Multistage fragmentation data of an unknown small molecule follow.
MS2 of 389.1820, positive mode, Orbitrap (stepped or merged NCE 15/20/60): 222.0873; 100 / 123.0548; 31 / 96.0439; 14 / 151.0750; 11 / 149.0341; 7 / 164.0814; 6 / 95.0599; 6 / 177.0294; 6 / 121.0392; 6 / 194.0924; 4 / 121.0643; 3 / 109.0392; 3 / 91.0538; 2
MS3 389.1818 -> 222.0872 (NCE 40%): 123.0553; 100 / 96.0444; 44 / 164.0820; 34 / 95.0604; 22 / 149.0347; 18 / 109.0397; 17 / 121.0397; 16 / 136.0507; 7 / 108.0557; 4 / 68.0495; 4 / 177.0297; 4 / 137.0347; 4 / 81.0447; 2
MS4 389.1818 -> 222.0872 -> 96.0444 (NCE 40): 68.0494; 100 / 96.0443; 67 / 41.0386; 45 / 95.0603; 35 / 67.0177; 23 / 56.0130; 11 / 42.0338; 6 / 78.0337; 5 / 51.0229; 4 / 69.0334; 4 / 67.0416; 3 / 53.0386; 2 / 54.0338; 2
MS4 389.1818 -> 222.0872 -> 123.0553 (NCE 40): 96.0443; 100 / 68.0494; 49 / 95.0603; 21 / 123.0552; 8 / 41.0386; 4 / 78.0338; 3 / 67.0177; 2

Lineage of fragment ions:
C19H25N4O5+ -(C9H13NO2)-> C10H12N3O3+ -(C5H6N2O2)-> C5H6NO+
C19H25N4O5+ -(C9H13NO2)-> C10H12N3O3+ -(C4H5NO2)-> C6H7N2O+
1. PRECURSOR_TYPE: [M+H]+
2. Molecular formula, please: C19H24N4O5
3. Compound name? N-[(3,5-DIMETHOXYPHENYL)METHYL]-2-({5-[(ETHYLCARBAMOYL)AMINO]PYRIDIN-2-YL}OXY)ACETAMIDE
4. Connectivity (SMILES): C(=O)(COc1ccc(NC(=O)NCC)cn1)NCc1cc(OC)cc(OC)c1
